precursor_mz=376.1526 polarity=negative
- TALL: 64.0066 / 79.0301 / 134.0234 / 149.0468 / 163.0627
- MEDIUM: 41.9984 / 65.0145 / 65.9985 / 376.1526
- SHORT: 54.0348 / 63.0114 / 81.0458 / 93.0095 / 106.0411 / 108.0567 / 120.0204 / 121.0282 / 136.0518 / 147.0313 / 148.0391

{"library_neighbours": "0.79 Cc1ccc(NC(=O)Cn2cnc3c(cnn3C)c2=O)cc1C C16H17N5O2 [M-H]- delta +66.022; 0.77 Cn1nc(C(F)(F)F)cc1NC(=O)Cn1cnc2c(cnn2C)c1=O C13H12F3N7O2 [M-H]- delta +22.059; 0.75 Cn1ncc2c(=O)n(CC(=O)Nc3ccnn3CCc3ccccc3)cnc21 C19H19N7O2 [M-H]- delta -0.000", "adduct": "[M-H]-", "candidate_formulas": "C19H19N7O2 (-0.4 ppm), C12H25F2N3O8 (-2.9 ppm), C14H29ClFNO7 (-4.7 ppm), C15H27ClF3NO4 (+4.8 ppm); 46 CHNOPSFCl formulas within 5 ppm", "formula": "C19H19N7O2", "rdbe": "14", "smiles": "Cc1cc(NC(=O)Cn2cnc3c(cnn3C)c2=O)n(Cc2ccccc2)n1", "name": "N-(1-benzyl-3-methyl-1H-pyrazol-5-yl)-2-{1-methyl-4-oxo-1H,4H,5H-pyrazolo[3,4-d]pyrimidin-5-yl}acetamide", "instrument": "Orbitrap ID-X, MSn scans merged into one pseudo-MS2", "collision_energy": "merged NCE 20/40/45/60"}
